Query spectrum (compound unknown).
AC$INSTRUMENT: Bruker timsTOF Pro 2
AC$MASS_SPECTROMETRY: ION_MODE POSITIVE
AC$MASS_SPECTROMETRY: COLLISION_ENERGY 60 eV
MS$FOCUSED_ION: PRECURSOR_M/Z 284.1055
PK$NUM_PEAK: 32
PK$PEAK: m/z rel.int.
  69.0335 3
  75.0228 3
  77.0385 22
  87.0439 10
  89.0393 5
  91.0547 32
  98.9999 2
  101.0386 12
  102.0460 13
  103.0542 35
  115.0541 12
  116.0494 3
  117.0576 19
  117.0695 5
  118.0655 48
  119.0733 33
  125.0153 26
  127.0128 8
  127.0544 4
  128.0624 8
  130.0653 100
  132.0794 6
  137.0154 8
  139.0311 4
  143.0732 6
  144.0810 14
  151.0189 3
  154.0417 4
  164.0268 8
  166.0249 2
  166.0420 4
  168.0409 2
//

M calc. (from [M+H]+): 284.1055 - 1.0073 = 283.0982 Da
31 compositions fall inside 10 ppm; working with C14H18ClNO3 (+2.5 ppm; RDBE 6).
Can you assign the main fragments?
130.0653 C9H8N+, loss of C5H11ClO3
119.0733 C8H9N+, loss of C6H10ClO3
118.0655 C8H8N+, loss of C6H11ClO3
103.0542 C8H7+, loss of C6H12ClNO3
91.0547 C7H7+, loss of C7H12ClNO3; benzyl/tropylium
Final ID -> C1CN(CCCC(=O)O)CC(c2ccccc2Cl)O1 | C14H18ClNO3
